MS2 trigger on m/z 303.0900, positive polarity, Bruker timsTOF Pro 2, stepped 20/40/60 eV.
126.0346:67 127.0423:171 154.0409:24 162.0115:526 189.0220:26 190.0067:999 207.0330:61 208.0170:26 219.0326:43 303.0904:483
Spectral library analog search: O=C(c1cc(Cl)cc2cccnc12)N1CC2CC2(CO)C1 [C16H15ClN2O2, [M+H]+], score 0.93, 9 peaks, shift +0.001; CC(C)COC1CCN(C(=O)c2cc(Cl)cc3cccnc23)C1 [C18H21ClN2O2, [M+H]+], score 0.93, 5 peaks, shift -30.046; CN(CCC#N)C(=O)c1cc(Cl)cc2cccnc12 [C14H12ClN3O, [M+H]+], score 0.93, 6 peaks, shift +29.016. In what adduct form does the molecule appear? [M+H]+. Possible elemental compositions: C16H15ClN2O2 (+1.7 ppm), C9H9F3N8O (-8.0 ppm), C9H20ClN2O5P (+9.6 ppm); 55 CHNOPSFCl formulas within 10 ppm. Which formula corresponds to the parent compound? C16H15ClN2O2. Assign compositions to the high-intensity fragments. 207.0330 C10H8ClN2O+, 190.0067 C10H5ClNO+, 162.0115 C9H5ClN+, 127.0423 C9H5N+, 126.0346 C9H4N+. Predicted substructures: amide, alcohol, benzene ring, pyridine, piperidine, pyrrolidine, aryl chloride. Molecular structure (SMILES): O=C(c1cc(Cl)cc2cccnc12)N1CC2C(CO)C2C1.
